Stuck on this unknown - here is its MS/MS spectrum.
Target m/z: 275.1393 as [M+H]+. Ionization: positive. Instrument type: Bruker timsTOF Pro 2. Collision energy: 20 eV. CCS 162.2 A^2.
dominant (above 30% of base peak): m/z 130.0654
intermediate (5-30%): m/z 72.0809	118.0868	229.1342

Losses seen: CH2O2 (formic acid (or H2O + CO)) to 229.1342. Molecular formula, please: C15H18N2O3. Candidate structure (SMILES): c1ccc2[nH]cc(CC(=O)NC(C(=O)O)C(C)C)c2c1. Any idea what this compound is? 2-[2-(1H-indol-3-yl)acetamido]-3-methylbutanoic acid.
